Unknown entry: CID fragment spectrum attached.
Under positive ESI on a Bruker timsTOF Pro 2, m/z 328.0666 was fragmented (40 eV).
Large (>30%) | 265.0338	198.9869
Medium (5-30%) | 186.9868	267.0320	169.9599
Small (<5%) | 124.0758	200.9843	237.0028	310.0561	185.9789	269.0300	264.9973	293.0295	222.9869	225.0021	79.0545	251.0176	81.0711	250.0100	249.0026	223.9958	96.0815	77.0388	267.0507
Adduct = [M+H]+
Neutral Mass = 327.0582
Precursor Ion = C13H19BrN3O2+
Fragments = 265.0338 C12H14BrN2+; 198.9869 C7H8BrN2+; 186.9868 C6H8BrN2+
Formula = C13H18BrN3O2
Rdbe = 6
Groups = amide, alcohol, aniline nitrogen, pyridine, piperidine, aryl bromide
Name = 2-[1-(5-bromo-3-methylpyridin-2-yl)-3-hydroxypiperidin-3-yl]acetamide
Smiles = Cc1cc(Br)cnc1N1CCCC(O)(CC(N)=O)C1
